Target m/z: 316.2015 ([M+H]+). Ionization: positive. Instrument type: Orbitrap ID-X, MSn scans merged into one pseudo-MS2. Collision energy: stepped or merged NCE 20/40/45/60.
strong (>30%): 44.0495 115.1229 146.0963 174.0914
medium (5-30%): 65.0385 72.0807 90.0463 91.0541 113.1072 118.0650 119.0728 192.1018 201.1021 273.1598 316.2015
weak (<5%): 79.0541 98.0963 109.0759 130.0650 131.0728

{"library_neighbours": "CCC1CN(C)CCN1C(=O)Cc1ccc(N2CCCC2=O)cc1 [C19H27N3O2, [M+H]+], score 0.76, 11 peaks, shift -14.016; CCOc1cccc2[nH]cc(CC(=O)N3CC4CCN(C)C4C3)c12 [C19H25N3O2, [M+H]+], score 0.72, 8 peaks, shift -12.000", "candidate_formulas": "C13H26ClN7 (+1.3 ppm), C18H25N3O2 (-1.4 ppm), C13H25F4N3O (+2.7 ppm), C11H22FN9O (+3.5 ppm), C13H28F3N3S (-4.4 ppm); 10 CHNOPSFCl formulas within 5 ppm", "formula": "C18H25N3O2", "diagnostic_ions": "91.0541 = benzyl/tropylium", "groups": "amide; lactam; tertiary amine; benzene ring; piperazine", "smiles": "CCN1CCN(C(=O)Cc2cccc(N3CCCC3=O)c2)CC1"}
